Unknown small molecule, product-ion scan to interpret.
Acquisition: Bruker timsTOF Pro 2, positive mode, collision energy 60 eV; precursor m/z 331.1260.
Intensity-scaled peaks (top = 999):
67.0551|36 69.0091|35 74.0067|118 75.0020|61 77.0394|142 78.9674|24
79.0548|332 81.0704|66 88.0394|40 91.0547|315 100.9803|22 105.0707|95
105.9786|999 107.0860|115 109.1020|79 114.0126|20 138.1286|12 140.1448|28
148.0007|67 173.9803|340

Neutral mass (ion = [M+H]+): 331.1260 - 1.0073 = 330.1187 Da.
There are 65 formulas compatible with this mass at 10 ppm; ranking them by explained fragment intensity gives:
C13H22N4O2S2 +0.9 ppm, 100%
C9H18F3N6O2P +1.9 ppm, 93%
C12H18N4O7 +3.6 ppm, 92%
C16H21F2O3P -2.8 ppm, 75%
C13H22N4O2S2 is favoured by the fragmentation data (+0.9 ppm; RDBE 5).
Fragment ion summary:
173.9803 C4H4N3OS2+, loss of C9H19NO
148.0007 C3H6N3S2+, loss of C10H17NO2
109.1020 C8H13+, loss of C5H10N4O2S2
107.0860 C8H11+, loss of C5H12N4O2S2
81.0704 C6H9+, loss of C7H14N4O2S2
79.0548 C6H7+, loss of C7H16N4O2S2
67.0551 C5H7+, loss of C8H16N4O2S2
Structural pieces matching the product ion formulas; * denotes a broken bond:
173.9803 *C(=O)Nc1nc(SC)ns1
148.0007 *Nc1nc(SC)ns1
109.1020 *CC1(*)CCCCCC1
107.0860 *CC1(*)CCCCCC1
Note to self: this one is CSc1nsc(NC(=O)N(C)CC2(O)CCCCCC2)n1, C13H22N4O2S2.
